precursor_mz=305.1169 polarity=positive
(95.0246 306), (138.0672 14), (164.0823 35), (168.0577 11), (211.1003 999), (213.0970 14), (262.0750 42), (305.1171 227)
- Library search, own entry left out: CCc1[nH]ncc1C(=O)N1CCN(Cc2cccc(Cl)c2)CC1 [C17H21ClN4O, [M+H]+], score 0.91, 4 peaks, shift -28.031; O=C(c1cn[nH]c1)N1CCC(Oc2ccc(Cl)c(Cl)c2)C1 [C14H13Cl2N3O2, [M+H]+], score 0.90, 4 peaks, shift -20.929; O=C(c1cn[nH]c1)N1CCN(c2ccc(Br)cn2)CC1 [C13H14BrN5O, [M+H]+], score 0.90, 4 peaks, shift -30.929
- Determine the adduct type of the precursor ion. [M+H]+
- Exact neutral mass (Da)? 304.1091
- Possible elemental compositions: C8H16F4N6S (+1.0 ppm), C15H17ClN4O (+1.8 ppm), C15H16F4O2 (+3.2 ppm), C8H14ClFN10 (+6.8 ppm), C8H22ClN4O4P (+9.5 ppm); 53 CHNOPSFCl formulas within 10 ppm
- State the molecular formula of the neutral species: C15H17ClN4O
- Rings/DBs: 9
- Annotation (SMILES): Cc1ccc(Cl)cc1N1CCN(C(=O)c2cn[nH]c2)CC1
- Instrument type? Bruker timsTOF Pro 2
- Energy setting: 20 eV
- Collision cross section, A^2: 174.8
